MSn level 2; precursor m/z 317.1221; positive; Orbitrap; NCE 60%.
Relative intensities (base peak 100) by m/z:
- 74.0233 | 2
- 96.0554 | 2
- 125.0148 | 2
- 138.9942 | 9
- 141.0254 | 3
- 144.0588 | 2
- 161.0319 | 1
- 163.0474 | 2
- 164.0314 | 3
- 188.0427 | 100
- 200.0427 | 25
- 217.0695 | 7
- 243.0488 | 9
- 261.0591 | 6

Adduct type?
[M+H]+
Assigned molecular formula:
C13H15F3N4O2
Can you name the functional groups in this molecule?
carbamate, pyridine, trifluoromethyl
SMILES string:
CC(C)(C)OC(=O)NCc1nnc2cc(C(F)(F)F)ccn12
